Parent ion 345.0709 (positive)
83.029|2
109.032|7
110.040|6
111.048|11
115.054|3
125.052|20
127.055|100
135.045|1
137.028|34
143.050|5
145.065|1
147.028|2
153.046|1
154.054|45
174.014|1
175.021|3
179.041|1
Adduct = [M+H]+
Neutral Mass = 344.0631
Candidate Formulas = C11H12F4N2O6 (+1.4 ppm), C17H13FN2O3S (+1.5 ppm), C10H17ClF4O6 (-3.9 ppm), C13H22Cl2O4S (+5.9 ppm), C12H11F3N6OS (-9.0 ppm); 120 CHNOPSFCl formulas within 10 ppm
Formula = C17H13FN2O3S
Name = 3-fluoro-4-(naphthalene-1-sulfonamido)benzamide
Smiles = NC(=O)c1ccc(NS(=O)(=O)c2cccc3ccccc23)c(F)c1
Instrument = Bruker timsTOF Pro 2
Collision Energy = 40 eV
Ccs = 183.4
